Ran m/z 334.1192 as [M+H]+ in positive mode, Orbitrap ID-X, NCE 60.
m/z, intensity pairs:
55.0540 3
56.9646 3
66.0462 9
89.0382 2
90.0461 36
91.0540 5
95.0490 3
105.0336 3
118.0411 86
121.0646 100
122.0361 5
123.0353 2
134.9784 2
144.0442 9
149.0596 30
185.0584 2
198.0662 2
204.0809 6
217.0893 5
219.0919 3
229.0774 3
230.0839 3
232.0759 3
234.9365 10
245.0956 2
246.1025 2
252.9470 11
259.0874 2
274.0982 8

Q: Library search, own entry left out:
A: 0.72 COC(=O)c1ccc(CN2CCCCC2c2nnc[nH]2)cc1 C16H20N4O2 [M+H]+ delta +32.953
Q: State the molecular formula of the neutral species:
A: C19H15N3O3
Q: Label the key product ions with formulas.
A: 121.0646 C8H9O+, 118.0411 C8H6O+, 90.0461 C7H6+
Q: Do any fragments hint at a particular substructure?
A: 105.0336 = benzoyl; 91.0540 = benzyl/tropylium
Q: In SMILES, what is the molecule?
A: COC(=O)c1ccc(Cn2c(-c3nnco3)cc3ccccc32)cc1
